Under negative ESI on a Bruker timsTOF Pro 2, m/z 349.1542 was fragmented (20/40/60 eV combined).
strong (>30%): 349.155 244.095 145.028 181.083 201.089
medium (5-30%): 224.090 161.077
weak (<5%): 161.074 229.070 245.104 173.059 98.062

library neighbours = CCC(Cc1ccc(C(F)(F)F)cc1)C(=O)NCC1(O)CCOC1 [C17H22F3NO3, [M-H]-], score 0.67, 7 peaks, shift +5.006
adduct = [M-H]-
formula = C19H21F3N2O
fragments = 244.095 C12H13F3NO-; 224.090 C12H12F2NO-; 161.074 C9H9N2O-; 145.028 C7H4F3-
groups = amide; primary amine; benzene ring; trifluoromethyl
name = 3-amino-2-methyl-3-phenyl-N-{1-[3-(trifluoromethyl)phenyl]ethyl}propanamide
smiles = CC(NC(=O)C(C)C(N)c1ccccc1)c1cccc(C(F)(F)F)c1
